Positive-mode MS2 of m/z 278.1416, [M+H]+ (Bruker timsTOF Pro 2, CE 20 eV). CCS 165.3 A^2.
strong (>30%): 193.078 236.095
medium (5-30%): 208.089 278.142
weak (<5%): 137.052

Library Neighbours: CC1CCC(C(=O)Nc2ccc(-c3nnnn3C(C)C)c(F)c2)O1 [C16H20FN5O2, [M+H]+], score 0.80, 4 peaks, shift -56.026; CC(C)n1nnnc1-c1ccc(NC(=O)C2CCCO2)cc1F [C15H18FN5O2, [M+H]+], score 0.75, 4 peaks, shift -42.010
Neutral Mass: 277.1339
Formula: C13H16FN5O
Fragments: 236.095 C10H11FN5O+
Smiles: CCC(=O)Nc1ccc(-c2nnnn2C(C)C)c(F)c1
